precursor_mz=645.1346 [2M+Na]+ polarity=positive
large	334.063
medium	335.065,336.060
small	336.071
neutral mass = 311.0728
formula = C16H13N3O2S
instrument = Bruker timsTOF Pro 2
collision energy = 40 eV
ccs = 267.9
